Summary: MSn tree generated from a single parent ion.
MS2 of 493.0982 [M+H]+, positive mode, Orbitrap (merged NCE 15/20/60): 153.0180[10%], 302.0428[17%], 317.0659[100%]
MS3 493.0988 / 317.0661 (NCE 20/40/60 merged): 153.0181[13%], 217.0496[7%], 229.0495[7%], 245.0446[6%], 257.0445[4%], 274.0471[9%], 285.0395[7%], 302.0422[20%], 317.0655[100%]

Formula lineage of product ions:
C22H21O13+, minus C6H8O6 gives C16H13O7+
{"formula": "C22H20O13", "class": "Phenylpropanoids and polyketides > Flavonoids > Flavonoid glycosides", "smiles": "COc1cc(-c2oc3cc(O)cc(O)c3c(=O)c2OC2OC(C(=O)O)C(O)C(O)C2O)ccc1O", "name": "Isorhamnetin 3-glucuronide"}
